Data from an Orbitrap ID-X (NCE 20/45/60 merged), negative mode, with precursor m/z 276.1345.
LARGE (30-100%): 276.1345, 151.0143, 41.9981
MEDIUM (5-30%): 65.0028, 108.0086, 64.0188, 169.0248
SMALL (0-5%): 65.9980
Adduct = [M-H]-
Neutral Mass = 277.1426
Precursor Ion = C14H18N3O3-
Fragments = 151.0143 C6H3N2O3-, 65.0028 C4HO-, 41.9981 CNO-
Diagnostic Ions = 41.9981 = cyanate
Formula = C14H19N3O3
Rdbe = 7
Groups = amide, pyrrolidine, pyrimidine
Smiles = CC1(C)CC2CN(C(=O)Cc3cc(=O)[nH]c(=O)[nH]3)CC21
